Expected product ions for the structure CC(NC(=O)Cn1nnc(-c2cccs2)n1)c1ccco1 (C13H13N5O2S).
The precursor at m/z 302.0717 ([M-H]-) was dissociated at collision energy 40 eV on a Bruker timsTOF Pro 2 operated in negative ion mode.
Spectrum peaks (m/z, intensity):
74.003 23%
80.981 9%
82.996 100%
94.995 48%
107.991 87%
110.007 4%
123.002 60%
151.008 34%
165.023 4%
